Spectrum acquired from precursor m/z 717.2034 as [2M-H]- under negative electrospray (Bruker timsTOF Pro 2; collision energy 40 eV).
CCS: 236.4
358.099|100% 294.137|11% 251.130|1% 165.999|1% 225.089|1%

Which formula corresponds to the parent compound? C16H17N5O3S.
